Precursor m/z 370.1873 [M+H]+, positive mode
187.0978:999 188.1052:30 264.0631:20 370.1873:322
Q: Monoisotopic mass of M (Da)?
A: 369.1801
Q: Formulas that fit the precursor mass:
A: C19H23N5O3 (-0.2 ppm), C17H25F2N5S (+0.4 ppm), C13H24N9O2P (+2.6 ppm), C19H26ClF2N3 (+4.6 ppm); 25 CHNOPSFCl formulas within 5 ppm
Q: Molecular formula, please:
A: C19H23N5O3
Q: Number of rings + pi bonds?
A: 11
Q: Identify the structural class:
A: Diazanaphthalenes / Benzodiazines
Q: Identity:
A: trimetrexate
Q: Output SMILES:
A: c1c(NCc2ccc3nc(N)nc(N)c3c2C)cc(OC)c(OC)c1OC
Q: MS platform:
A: Orbitrap ID-X
Q: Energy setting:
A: NCE 20%
